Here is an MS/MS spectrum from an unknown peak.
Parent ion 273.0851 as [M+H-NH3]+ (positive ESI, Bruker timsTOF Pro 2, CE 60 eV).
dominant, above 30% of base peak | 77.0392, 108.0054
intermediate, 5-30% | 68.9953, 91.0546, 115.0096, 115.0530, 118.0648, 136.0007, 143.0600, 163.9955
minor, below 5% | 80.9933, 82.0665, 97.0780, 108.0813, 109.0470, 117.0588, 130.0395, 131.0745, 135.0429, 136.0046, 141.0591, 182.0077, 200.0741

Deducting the [M+H-NH3]+ adduct from the precursor gives 273.0851 + 16.0193 = 289.1044 Da.
28 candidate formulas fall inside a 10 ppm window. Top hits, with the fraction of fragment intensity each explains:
C12H14F3N3O2 +1.9 ppm, 97%
C8H16N7O3P -2.9 ppm, 94%
C9H16ClN7O2 -3.6 ppm, 89%
C10H19N5OS2 +4.4 ppm, 92%
C9H15N5O6 +7.4 ppm, 92%
C12H14F3N3O2 explains m/z 115.0096 as C4HF2N2+, a fragment for which C8H16N7O3P has no subformula.
Top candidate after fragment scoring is C12H14F3N3O2 at +1.9 ppm with RDBE 6.
Reading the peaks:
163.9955 C5HF3NO2+, loss of C7H11N
136.0007 C4HF3NO+, loss of C8H11NO
115.0096 C4HF2N2+, loss of C8H11FO2
108.0054 C3HF3N+, loss of C9H11NO2
91.0546 C7H7+, loss of C5H5F3N2O2
The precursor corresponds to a C12H14F3N3O2 species with structure n1c(C(=O)NC2CC(N)C23CCC3)coc1C(F)(F)F.
